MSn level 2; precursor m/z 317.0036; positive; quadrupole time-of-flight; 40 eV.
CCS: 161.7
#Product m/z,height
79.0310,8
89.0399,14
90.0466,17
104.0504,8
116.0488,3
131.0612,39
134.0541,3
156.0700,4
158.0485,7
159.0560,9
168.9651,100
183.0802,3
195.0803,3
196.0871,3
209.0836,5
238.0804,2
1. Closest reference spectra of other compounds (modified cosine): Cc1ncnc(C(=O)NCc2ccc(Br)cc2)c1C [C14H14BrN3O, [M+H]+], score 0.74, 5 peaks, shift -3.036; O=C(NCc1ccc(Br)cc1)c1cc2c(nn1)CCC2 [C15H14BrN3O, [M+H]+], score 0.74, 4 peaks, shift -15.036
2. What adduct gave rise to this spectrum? [M+H]+
3. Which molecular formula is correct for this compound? C13H9BrN4O
4. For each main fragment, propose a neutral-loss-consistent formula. 168.9651 C7H6Br+; 131.0612 C8H7N2+; 90.0466 C7H6+
5. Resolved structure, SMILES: Brc1cccc(Cc2noc(-c3cnccn3)n2)c1
6. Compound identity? 2-{3-[(3-bromophenyl)methyl]-1,2,4-oxadiazol-5-yl}pyrazine
